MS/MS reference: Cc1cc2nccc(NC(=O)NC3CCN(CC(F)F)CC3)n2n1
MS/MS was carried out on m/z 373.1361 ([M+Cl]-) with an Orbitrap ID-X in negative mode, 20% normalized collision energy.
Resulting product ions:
dominant: 147.067 [C7H7N4-] 327.084 337.159 [C15H19F2N6O-] | intermediate: 151.006 152.010 | minor: 115.030 [C7H3N2-] 299.078
